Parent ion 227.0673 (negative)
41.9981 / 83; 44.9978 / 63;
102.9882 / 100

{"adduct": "[M-H]-", "candidate_formulas": "C9H12N2O5 (-0.2 ppm), C5H8F4N6 (-0.4 ppm), C7H14F2N2O2S (+0.8 ppm), C15H10F2 (-2.1 ppm), C10H16N2S2 (-4.0 ppm); 8 CHNOPSFCl formulas within 5 ppm", "formula": "C9H12N2O5", "instrument": "Orbitrap ID-X", "collision_energy": "60% (normalized)"}
